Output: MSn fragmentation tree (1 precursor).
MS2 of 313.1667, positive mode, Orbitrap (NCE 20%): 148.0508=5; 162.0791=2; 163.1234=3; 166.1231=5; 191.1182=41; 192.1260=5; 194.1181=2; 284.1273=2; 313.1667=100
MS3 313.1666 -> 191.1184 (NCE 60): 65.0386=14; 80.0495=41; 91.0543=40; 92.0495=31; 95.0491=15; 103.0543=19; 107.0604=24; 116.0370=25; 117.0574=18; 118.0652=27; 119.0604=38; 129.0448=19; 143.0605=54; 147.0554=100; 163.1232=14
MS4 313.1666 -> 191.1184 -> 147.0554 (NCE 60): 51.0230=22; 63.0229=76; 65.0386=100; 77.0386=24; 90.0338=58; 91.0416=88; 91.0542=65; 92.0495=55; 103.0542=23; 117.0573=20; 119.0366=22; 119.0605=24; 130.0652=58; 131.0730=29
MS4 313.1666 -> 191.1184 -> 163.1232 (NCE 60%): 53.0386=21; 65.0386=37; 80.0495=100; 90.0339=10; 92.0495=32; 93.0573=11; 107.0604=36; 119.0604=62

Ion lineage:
C17H21N4O2+ -(C6H6N2O)-> C11H15N2O+ -(C3H8)-> C8H7N2O+
C17H21N4O2+ -(C6H6N2O)-> C11H15N2O+ -(CO)-> C10H15N2+
1. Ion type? [M+H]+
2. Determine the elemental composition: C17H20N4O2
3. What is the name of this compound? 5-(diethylammonio)-2-{(E)-[2-(pyridin-4-ylcarbonyl)hydrazinylidene]methyl}phenolate
4. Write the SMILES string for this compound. CCN(CC)c1ccc(C=NNC(=O)c2ccncc2)c(O)c1
